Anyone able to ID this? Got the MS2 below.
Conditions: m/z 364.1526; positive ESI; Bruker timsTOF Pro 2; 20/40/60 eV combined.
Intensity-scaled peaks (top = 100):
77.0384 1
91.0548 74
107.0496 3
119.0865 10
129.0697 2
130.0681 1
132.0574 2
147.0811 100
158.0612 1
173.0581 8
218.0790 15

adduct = [M+H]+
formula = C20H20F3NO2
smiles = CC1COc2ccccc2C1NC(=O)Cc1cccc(CC(F)(F)F)c1
name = N-(3-methyl-3,4-dihydro-2H-1-benzopyran-4-yl)-2-[3-(2,2,2-trifluoroethyl)phenyl]acetamide
